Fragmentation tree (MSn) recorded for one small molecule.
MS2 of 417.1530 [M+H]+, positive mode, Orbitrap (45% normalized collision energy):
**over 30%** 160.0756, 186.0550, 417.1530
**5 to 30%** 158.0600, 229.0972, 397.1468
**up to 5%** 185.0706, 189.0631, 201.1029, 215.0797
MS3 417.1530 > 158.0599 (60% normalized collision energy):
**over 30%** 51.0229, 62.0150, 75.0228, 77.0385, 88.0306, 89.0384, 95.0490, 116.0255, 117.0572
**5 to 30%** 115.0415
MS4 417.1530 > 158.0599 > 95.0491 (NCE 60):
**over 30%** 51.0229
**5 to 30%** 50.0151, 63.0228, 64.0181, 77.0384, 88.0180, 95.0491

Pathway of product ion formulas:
C21H20F3N4O2+ -(C11H12F3N3O)-> C10H8NO+
Q: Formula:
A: C21H19F3N4O2
Q: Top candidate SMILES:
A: COc1ccc2nccc(C(=O)N3CCN(c4ccc(C(F)(F)F)cn4)CC3)c2c1
